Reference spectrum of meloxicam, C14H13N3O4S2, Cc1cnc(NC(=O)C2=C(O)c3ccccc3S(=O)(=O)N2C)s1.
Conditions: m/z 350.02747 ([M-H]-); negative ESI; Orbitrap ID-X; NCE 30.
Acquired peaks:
abundant:
146.06028 [C9H8NO-]
less abundant:
113.01726 [C4H5N2S-] 131.03691 [C8H5NO-] 192.01149 210.02198 [C9H8NO3S-] 252.07676 286.06448 [C14H12N3O2S-]
low abundance:
119.04954 [C8H7O-] 164.01656 [C8H6NOS-]
